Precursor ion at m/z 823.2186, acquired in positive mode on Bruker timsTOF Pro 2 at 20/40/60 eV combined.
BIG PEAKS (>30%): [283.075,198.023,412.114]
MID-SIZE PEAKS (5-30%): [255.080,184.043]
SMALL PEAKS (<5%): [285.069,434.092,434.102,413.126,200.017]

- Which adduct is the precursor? [2M+H]+
- Candidate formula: C18H19F2N3O4S
- What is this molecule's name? N-(2,6-difluorophenyl)-2-[N-ethyl-1-(3-methanesulfonamidophenyl)formamido]acetamide
- What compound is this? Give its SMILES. CCN(CC(=O)Nc1c(F)cccc1F)C(=O)c1cccc(NS(C)(=O)=O)c1
